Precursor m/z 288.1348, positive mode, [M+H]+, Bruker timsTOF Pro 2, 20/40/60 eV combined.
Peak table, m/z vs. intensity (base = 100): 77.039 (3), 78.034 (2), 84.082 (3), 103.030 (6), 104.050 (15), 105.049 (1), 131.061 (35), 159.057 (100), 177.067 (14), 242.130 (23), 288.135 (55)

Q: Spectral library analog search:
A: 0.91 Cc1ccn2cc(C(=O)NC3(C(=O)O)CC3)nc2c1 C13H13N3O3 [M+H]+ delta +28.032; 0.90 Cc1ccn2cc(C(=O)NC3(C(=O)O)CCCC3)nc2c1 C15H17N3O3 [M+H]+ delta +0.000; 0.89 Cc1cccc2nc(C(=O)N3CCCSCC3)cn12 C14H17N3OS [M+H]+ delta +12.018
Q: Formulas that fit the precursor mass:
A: C15H17N3O3 (+1.9 ppm), C11H21F3NO2P (+4.6 ppm), C8H14FN9O2 (+7.2 ppm); 28 CHNOPSFCl formulas within 10 ppm
Q: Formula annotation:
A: C15H17N3O3
Q: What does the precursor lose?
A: CH2O2 (formic acid (or H2O + CO)) to 242.130
Q: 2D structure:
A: Cc1cccc2nc(C(=O)N3CCCCC3C(=O)O)cn12
Q: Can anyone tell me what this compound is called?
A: (2R)-1-{5-methylimidazo[1,2-a]pyridine-2-carbonyl}piperidine-2-carboxylic acid
